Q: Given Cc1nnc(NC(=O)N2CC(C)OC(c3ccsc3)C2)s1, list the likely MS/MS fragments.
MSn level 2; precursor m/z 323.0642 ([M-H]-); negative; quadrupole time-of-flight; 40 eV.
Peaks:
110.9912 10
111.0276 23
114.0128 15
123.0141 7
138.0383 40
138.0674 11
182.0643 12
250.0661 100
